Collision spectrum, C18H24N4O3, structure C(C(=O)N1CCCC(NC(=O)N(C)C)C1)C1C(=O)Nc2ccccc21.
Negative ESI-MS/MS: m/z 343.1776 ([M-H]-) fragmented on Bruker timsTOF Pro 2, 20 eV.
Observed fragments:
#Product m/z,Abund,Annotation
172.0404,9,C10H6NO2-
255.1139,15,C15H15N2O2-
298.1197,100,C16H16N3O3-
343.1773,16,C18H23N4O3-
CCS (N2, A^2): 182.4
